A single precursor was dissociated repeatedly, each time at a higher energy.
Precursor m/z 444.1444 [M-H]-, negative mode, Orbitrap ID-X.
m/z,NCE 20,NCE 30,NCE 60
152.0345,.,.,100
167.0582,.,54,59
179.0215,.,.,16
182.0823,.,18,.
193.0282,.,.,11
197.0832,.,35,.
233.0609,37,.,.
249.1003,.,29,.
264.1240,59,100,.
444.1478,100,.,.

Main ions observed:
264.1240 C14H18NO4-; 197.0832 C11H9N4-; 193.0282 C8H6ClN4-; 182.0823 C9H12NO3-
Molecular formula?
C21H24ClN5O4
Name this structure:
1-{6-CHLORO-[1,2,4]TRIAZOLO[4,3-A]PYRIDIN-3-YL}-N-(3,4,5-TRIMETHOXYPHENYL)PIPERIDINE-3-CARBOXAMIDE
Give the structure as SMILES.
COc1cc(NC(=O)C2CCCN(c3nnc4ccc(Cl)cn34)C2)cc(OC)c1OC
